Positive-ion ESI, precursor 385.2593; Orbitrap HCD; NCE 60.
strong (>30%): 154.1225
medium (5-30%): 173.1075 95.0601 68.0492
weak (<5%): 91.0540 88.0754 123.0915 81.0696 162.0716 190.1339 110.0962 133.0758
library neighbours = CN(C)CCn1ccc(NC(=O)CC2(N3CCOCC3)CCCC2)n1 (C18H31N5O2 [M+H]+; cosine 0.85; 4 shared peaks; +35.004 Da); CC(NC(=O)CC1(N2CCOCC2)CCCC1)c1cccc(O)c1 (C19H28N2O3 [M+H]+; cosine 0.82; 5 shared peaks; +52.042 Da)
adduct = [M+H]+
formula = C22H32N4O2
fragments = 173.1075 C11H13N2+, 154.1225 C9H16NO+, 68.0492 C4H6N+
smiles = Cn1nccc1C1=CC2CCC(C1)N2C(=O)CC1(N2CCOCC2)CCCC1
